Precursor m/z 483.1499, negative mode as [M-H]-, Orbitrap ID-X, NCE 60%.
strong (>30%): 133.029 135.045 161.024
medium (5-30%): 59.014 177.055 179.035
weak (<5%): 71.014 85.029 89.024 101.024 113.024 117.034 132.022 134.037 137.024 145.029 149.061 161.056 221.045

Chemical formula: C22H28O12. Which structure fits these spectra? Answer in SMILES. CC(COC1OC(COC(=O)C=Cc2ccc(O)c(O)c2)C(O)C(O)C1O)C1(O)COC(=O)C1.
